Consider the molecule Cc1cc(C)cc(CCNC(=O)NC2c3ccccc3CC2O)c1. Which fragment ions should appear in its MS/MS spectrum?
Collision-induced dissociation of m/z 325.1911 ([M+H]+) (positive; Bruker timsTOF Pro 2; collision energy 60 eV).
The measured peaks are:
Large at m/z 105.070 [C8H9+]; 133.065 [C9H9O+]; 133.102 [C10H13+].
Medium at m/z 77.039 [C6H5+]; 79.055 [C6H7+]; 91.055 [C7H7+]; 103.055 [C8H7+]; 115.055 [C9H7+].
CCS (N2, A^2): 260.6
